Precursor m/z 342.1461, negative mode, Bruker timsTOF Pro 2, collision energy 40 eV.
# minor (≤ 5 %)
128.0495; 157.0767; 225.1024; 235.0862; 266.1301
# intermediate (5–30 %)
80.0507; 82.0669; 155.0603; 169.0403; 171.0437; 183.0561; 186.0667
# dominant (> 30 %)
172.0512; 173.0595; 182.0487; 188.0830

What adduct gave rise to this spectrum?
[M-H]-
Chemical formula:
C18H21N3O4
Does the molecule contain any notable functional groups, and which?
carboxylic acid, amide, methoxy, benzene ring, pyrrolidine, pyrazole
Putative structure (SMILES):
COCC1(C(=O)O)CCCN1C(=O)c1cnn(C)c1-c1ccccc1
